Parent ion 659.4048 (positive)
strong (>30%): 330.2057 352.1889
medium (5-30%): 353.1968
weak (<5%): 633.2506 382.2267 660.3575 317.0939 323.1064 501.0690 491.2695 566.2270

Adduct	[2M+H]+
Neutral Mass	329.1991
Formula	C20H27NO3
Precursor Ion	C40H55N2O6+
Rdbe	8
Instrument	Bruker timsTOF Pro 2
Collision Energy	20 eV
Ccs	247.5
